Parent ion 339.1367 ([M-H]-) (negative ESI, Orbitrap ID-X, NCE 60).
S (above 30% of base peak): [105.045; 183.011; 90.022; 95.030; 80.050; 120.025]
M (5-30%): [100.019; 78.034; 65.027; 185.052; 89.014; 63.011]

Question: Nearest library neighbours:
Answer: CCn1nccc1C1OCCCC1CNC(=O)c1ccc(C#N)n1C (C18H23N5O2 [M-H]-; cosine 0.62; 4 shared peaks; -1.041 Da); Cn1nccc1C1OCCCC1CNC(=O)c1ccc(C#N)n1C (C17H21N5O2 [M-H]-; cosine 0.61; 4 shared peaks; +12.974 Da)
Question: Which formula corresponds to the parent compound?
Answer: C17H17FN6O
Question: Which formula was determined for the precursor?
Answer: C17H16FN6O-
Question: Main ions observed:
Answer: 120.025 C7H3FN-, 95.030 C6H4F-, 80.050 C5H6N-, 78.034 C5H4N-, 65.027 C4H3N-
Question: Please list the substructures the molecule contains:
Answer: amide; benzene ring; pyrazole; aryl fluoride
Question: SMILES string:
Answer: Cn1cc(-c2cn(C(C(=O)NC3CC3)c3ccc(F)cc3)nn2)cn1
